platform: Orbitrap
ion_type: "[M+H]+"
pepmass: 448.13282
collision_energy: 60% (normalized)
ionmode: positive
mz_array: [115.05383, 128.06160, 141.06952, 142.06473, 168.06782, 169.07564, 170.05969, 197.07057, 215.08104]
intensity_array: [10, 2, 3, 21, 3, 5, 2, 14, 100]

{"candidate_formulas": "C14H26ClN3O11 (-0.1 ppm), C24H21N3O4S (+0.6 ppm), C12H26Cl2F3N5O5 (-1.7 ppm), C15H22ClN7O7 (-3.1 ppm), C15H27ClF5NO4S (-3.1 ppm); 129 CHNOPSFCl formulas within 5 ppm", "formula": "C24H21N3O4S", "class": "Benzenoids / Naphthalenes", "smiles": "CCOc1c(C(=O)OC)sc2ccc(NC(=O)c3[nH]nc4c3CCc3ccccc3-4)cc12", "name": "METHYL 5-{1H,4H,5H-BENZO[G]INDAZOLE-3-AMIDO}-3-ETHOXY-1-BENZOTHIOPHENE-2-CARBOXYLATE"}
